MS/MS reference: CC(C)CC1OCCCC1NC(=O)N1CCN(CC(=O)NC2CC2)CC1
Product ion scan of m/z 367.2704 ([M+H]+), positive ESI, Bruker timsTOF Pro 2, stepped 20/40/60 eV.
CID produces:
70.0661 4
99.0921 53
125.0714 5
184.1455 100
367.2705 4
Ion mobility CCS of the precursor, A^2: 200.5
